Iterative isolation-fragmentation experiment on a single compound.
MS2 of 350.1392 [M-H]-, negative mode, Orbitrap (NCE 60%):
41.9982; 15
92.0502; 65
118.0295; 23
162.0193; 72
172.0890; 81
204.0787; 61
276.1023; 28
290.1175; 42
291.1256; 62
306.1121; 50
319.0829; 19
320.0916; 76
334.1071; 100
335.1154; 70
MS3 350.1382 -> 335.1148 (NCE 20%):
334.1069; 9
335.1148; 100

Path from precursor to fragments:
C21H20NO4- -(CH3)-> C20H17NO4-
Which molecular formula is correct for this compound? C21H21NO4. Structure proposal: CC1(C)C(=O)C(C)(C)c2cc(C(=O)Nc3ccc(C(=O)O)cc3)ccc21.
